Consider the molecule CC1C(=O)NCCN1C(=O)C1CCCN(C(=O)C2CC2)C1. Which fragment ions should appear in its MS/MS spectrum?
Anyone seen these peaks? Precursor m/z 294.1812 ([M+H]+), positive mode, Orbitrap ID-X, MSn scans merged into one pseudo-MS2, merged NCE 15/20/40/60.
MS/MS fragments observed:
41.0385 57
56.0494 49
69.0333 332
69.0697 34
84.0806 829
110.0598 24
112.0755 384
152.1069 311
180.1019 816
226.1551 105
266.1867 23
294.1814 999
